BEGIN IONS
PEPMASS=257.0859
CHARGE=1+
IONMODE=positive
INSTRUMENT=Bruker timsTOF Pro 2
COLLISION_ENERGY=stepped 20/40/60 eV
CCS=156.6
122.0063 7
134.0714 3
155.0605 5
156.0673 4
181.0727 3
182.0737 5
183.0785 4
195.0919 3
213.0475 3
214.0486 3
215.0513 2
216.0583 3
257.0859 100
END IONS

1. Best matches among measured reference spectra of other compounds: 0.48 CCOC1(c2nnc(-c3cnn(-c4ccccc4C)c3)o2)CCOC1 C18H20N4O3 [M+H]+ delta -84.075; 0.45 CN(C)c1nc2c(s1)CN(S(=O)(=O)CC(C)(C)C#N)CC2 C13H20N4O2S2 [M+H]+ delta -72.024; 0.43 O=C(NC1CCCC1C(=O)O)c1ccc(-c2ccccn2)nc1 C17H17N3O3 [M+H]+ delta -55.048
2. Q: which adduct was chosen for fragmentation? [M+H]+
3. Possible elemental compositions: C13H12N4S (+1.4 ppm), C9H17FO5S (+2.2 ppm), C10H10F2N4O2 (+5.6 ppm), C12H17ClN2S (-5.8 ppm); 24 CHNOPSFCl formulas within 10 ppm
4. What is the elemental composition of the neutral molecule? C13H12N4S
5. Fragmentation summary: 213.0475 C12H9N2S+; 122.0063 C6H4NS+
6. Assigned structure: c1(CSc2nnc(C)c(C)c2C#N)ccncc1
